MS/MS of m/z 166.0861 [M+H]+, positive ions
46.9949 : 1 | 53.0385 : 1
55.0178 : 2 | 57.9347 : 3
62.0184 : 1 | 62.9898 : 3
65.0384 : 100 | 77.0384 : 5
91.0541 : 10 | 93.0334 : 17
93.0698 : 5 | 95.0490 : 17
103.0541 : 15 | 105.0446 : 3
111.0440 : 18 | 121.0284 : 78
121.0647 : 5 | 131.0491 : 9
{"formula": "C9H11NO2", "fragments": "121.0284 C7H5O2+; 103.0541 C8H7+; 95.0490 C6H7O+; 93.0334 C6H5O+; 65.0384 C5H5+", "class": "Benzoic acids and derivatives", "smiles": "CCOc1ccccc1C(N)=O", "name": "2-ETHOXYBENZAMIDE", "instrument": "Orbitrap ID-X", "collision_energy": "NCE 60%"}
